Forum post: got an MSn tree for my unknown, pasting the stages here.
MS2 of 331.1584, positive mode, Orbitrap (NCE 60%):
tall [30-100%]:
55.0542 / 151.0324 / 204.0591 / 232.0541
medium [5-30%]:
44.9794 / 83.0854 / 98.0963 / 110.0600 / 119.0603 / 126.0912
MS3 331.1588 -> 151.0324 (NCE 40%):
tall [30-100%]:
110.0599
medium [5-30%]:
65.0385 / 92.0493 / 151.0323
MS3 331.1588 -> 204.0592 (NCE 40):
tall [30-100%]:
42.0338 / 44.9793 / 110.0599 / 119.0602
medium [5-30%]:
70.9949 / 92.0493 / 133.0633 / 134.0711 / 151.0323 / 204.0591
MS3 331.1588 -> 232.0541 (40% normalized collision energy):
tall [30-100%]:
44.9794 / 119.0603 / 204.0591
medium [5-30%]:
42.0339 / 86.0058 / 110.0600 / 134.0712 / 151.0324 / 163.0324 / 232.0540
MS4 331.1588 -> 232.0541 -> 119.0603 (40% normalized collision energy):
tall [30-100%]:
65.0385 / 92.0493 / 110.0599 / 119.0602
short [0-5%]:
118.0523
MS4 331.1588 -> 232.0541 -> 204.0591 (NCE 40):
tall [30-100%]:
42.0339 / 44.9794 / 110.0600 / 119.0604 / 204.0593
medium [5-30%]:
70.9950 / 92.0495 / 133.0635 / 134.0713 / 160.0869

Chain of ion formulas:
C17H23N4OS+ -(C10H16N2O)-> C7H7N2S+
C17H23N4OS+ -(C7H13NO)-> C10H10N3S+
C17H23N4OS+ -(C6H13N)-> C11H10N3OS+ -(CO)-> C10H10N3S+
Adduct	[M+H]+
Formula	C17H22N4OS
Name	4-METHYL-N-[4-METHYL-5-(4-METHYLPIPERIDINE-1-CARBONYL)-1,3-THIAZOL-2-YL]PYRIDIN-2-AMINE
Smiles	Cc1ccnc(Nc2nc(C)c(C(=O)N3CCC(C)CC3)s2)c1
